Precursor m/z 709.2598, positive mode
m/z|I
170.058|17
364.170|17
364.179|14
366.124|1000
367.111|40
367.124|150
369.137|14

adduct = [2M+Na]+
neutral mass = 343.1354
formula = C18H21N3O2S
rdbe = 10
smiles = NC(=O)C(c1ccccc1)N1CCCN(C(=O)c2ccsc2)CC1
name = 2-phenyl-2-[4-(thiophene-3-carbonyl)-1,4-diazepan-1-yl]acetamide
instrument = Bruker timsTOF Pro 2
collision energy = 60 eV
ccs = 254.5
